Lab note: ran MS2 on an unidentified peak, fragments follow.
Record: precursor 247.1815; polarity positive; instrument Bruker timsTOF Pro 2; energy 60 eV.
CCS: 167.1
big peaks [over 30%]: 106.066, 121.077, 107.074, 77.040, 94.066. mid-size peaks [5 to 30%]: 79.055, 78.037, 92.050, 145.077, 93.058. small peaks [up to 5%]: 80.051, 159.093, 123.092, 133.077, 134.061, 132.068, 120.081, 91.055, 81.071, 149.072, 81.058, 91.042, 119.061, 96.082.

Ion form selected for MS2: [M+H]+. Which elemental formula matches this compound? C15H22N2O. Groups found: amide; pyridine. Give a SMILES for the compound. C(=O)(CCC1CCCC1)NCc1ccc(C)nc1. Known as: 3-cyclopentyl-N-[(6-methylpyridin-3-yl)methyl]propanamide.
